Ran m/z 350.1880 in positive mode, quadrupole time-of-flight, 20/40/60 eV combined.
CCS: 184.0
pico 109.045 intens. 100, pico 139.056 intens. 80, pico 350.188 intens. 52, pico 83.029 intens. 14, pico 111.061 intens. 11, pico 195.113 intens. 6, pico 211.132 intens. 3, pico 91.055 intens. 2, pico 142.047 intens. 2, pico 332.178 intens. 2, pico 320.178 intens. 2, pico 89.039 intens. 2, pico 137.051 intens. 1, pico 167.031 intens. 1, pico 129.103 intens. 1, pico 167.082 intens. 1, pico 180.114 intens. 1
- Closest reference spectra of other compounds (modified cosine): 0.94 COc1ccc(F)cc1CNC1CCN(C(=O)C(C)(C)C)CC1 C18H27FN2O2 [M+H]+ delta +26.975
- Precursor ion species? [M+H]+
- Based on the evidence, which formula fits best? C18H24FN3O3
- State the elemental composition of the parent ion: C18H25FN3O3+
- Label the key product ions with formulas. 139.056 C8H8FO+, 111.061 C7H8F+, 109.045 C7H6F+, 83.029 C5H4F+
- Output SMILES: COCCn1cc(C2OCCC2NCc2cc(F)ccc2OC)cn1
